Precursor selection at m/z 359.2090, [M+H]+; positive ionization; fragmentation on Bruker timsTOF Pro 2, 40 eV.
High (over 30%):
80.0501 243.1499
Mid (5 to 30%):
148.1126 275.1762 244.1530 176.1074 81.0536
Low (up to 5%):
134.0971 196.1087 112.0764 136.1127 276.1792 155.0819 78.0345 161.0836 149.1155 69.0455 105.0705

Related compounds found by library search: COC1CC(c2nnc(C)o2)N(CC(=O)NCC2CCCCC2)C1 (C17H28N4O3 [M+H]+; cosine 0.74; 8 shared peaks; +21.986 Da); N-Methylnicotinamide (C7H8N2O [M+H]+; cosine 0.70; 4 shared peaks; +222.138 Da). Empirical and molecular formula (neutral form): C19H26N4O3. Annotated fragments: 275.1762 C16H23N2O2+, 243.1499 C15H19N2O+, 176.1074 C11H14NO+, 148.1126 C10H14N+, 80.0501 C5H6N+. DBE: 9. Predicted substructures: amide, methoxy, tertiary amine, benzene ring, pyrrolidine. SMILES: CCN(C(=O)CN1CC(OC)CC1c1nc(C)no1)c1ccccc1C.
